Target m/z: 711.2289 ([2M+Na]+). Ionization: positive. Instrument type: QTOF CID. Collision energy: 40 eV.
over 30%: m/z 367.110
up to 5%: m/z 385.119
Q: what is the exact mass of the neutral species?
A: 344.1195
Q: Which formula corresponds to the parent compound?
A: C18H20N2O3S
